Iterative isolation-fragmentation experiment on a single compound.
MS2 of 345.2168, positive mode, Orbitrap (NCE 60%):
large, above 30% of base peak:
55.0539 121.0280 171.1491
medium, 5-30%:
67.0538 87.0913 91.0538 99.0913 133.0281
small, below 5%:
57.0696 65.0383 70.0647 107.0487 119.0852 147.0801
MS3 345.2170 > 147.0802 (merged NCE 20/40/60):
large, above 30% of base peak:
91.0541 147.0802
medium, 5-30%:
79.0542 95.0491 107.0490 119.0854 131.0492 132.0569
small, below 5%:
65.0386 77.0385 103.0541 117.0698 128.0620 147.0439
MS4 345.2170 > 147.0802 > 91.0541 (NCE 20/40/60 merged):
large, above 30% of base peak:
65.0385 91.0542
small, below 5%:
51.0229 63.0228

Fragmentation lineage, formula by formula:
C20H29N2O3+ -(C10H18N2O2)-> C10H11O+ -(C3H4O)-> C7H7+
adduct	[M+H]+
formula	C20H28N2O3
smiles	C1CN(C(=O)c2ccccc2OCC2CC2)CCN1C1CCOCC1
